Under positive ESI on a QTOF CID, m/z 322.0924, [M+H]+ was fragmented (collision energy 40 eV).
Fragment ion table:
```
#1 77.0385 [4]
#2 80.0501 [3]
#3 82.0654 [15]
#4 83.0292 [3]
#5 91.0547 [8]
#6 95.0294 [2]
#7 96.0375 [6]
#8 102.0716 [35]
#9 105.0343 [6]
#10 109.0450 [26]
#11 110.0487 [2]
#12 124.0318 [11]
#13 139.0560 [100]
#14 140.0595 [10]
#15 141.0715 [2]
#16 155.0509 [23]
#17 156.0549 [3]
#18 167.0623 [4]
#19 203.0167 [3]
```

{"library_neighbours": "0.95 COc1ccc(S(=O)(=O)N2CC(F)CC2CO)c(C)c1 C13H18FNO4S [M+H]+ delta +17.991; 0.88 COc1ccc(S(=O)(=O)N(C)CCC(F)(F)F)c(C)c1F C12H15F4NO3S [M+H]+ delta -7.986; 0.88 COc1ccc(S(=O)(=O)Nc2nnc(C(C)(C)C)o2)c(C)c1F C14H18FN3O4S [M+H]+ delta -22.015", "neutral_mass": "321.0846", "candidate_formulas": "C13H17F2NO4S (+1.5 ppm), C9H22ClFN3O2PS (+2.6 ppm), C16H16FNO3S (+5.1 ppm), C11H23Cl2FNO2P (+7.4 ppm); 65 CHNOPSFCl formulas within 10 ppm", "formula": "C13H17F2NO4S", "smiles": "COc1ccc(S(=O)(=O)N2CC(F)CC2CO)c(C)c1F"}
